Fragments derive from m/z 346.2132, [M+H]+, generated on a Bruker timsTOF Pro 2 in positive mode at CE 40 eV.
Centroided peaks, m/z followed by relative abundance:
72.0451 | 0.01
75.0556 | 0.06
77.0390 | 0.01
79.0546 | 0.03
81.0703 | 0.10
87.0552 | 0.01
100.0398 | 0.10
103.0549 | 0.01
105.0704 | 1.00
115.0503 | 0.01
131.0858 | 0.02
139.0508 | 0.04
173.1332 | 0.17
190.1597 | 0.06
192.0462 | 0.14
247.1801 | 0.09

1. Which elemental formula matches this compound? C19H27N3O3
2. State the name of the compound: 2-acetamido-N-[({[1-(3-methylphenyl)cyclopentyl]methyl}carbamoyl)methyl]acetamide
3. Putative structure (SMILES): CC(=O)NCC(=O)NCC(=O)NCC1(c2cccc(C)c2)CCCC1
